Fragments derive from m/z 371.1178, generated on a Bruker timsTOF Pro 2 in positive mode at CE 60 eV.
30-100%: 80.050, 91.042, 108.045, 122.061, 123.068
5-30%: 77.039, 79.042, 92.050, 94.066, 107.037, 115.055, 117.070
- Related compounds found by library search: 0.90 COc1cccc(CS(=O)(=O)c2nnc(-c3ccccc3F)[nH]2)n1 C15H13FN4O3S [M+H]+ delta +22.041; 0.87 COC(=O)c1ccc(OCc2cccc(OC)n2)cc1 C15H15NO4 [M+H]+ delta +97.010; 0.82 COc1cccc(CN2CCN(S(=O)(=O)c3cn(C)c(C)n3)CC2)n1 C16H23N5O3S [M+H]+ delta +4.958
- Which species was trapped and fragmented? [M+H]+
- Chemical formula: C18H18N4O3S
- Key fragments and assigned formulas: 122.061 C7H8NO+, 115.055 C9H7+, 108.045 C6H6NO+, 94.066 C6H8N+, 91.042 C6H5N+, 80.050 C5H6N+, 79.042 C5H5N+, 77.039 C6H5+
- Functional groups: sulfone, methoxy, benzene ring, pyridine
- What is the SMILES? COc1cccc(CS(=O)(=O)c2nc(-c3ccc4c(c3)CCC4)n[nH]2)n1
